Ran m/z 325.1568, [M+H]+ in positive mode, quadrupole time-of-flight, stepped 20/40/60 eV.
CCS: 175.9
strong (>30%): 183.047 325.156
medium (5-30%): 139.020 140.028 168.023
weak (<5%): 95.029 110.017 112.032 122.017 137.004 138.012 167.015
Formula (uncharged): C16H21FN2O4. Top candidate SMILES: COc1ccc(F)c(C(=O)N2CC3OCCN(C)C3C2)c1OC.
